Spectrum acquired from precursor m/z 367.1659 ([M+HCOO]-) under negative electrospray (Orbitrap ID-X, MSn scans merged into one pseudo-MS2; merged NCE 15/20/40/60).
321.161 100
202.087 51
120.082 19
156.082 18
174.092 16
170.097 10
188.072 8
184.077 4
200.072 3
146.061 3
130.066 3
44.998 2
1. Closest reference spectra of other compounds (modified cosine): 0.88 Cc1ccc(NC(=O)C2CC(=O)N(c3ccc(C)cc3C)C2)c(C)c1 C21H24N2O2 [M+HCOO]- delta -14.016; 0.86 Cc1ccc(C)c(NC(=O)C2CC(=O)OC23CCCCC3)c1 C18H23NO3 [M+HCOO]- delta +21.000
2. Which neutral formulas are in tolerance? C10H20F2N8O2 (-0.1 ppm), C12H26N4O4S (+0.7 ppm), C20H22N2O2 (-1.3 ppm), C11H24FN6O2P (-1.7 ppm), C17H23FN2O3 (-4.9 ppm); 15 CHNOPSFCl formulas within 5 ppm
3. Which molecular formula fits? C20H22N2O2
4. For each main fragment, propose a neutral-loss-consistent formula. 321.161 C20H21N2O2-, 202.087 C12H12NO2-, 188.072 C11H10NO2-, 184.077 C12H10NO-, 174.092 C11H12NO-, 170.097 C12H12N-, 156.082 C11H10N-, 120.082 C8H10N-
5. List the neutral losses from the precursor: CH2O2 (formic acid from the adduct) to 321.161
6. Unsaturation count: 11
7. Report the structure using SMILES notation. O=C1CC(C(=O)Nc2c(C)cccc2C)CN1Cc1ccccc1
8. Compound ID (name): 1-benzyl-N-(2,6-dimethylphenyl)-5-oxopyrrolidine-3-carboxamide
